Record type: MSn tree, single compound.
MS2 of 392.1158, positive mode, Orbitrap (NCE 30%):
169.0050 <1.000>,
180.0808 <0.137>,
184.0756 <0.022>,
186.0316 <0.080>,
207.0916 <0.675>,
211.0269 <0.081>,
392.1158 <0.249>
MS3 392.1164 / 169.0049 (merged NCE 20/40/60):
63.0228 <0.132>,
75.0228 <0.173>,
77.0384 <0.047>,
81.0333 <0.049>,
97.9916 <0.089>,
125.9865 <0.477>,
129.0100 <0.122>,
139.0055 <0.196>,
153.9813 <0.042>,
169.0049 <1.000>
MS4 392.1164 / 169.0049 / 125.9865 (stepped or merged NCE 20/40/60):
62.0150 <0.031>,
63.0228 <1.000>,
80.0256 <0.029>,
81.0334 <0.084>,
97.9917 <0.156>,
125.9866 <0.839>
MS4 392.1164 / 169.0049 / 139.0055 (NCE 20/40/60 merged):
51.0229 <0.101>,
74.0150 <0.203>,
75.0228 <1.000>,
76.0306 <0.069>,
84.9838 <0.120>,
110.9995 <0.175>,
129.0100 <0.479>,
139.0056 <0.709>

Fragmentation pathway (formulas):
C22H19ClN3O2+, minus C14H13N3 gives C8H6ClO2+, minus C2H3O gives C6H3ClO+
Give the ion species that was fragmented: [M+H]+
Formula: C22H18ClN3O2
SMILES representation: COc1ccc(Cl)cc1C(=O)NN=Cc1ccc2c(c1)c1ccccc1n2C
